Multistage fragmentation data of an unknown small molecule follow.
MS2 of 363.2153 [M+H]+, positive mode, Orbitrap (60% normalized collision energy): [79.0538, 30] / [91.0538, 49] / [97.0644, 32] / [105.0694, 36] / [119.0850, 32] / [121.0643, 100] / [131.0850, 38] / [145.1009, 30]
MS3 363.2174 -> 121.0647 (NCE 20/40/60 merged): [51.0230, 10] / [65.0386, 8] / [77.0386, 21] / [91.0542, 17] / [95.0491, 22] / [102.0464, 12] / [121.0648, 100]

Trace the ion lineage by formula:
C21H31O5+ -(C13H22O4)-> C8H9O+
- MolecularFormula: C21H30O5
- Chemical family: Steroids and steroid derivatives / Hydroxysteroids
- So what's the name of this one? hydrocortisone
- Write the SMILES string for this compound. CC12CCC(=O)C=C1CCC1C2C(O)CC2(C)C1CCC2(O)C(=O)CO
